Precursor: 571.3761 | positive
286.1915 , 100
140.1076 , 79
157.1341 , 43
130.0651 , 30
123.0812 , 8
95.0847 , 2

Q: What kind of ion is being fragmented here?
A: [2M+H]+
Q: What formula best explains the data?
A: C17H23N3O
Q: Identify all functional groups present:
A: amide; secondary amine; nitrile; benzene ring
Q: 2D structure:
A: CC(NCC1CCC(C(N)=O)CC1)c1cccc(C#N)c1
Q: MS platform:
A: Bruker timsTOF Pro 2
Q: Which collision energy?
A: 40 eV
Q: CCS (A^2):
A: 237.6
